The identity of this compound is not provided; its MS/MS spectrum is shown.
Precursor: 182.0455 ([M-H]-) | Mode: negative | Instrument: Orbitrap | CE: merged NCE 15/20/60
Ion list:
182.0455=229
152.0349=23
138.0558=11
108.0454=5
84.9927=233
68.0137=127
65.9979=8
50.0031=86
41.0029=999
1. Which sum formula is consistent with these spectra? C8H9NO4
2. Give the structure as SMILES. CC1(c2nocc2C(=O)O)COC1
